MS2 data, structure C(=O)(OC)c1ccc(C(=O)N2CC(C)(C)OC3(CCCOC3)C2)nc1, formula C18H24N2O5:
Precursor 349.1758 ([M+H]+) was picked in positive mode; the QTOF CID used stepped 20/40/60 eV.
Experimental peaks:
major, 30-100%:
97.065	349.177	136.040
moderate, 5-30%:
331.166	168.139	84.081	79.054	164.035	217.098	235.108	247.108	92.050
Collision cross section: 181.2
